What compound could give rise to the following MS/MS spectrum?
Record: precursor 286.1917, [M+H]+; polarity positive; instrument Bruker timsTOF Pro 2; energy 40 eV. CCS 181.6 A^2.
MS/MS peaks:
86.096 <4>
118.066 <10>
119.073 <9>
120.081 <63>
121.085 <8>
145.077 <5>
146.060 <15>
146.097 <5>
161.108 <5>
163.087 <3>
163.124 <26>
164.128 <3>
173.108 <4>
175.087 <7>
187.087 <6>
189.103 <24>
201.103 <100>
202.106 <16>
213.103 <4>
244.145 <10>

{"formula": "C17H23N3O", "smiles": "C#CCNC(=O)c1ccc(N2CCN(C(C)C)CC2)cc1", "name": "N-(prop-2-yn-1-yl)-4-[4-(propan-2-yl)piperazin-1-yl]benzamide"}
